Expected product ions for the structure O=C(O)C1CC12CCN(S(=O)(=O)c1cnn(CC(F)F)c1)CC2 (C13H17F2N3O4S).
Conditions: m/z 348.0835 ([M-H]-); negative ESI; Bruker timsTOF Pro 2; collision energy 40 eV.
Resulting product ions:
77.965  79
91.029  607
102.973  82
111.036  1000
131.042  964
154.087  129
170.002  130
174.996  219
175.088  106
190.008  431
210.016  243
239.050  262
257.077  314
266.064  116
277.083  217
328.074  353
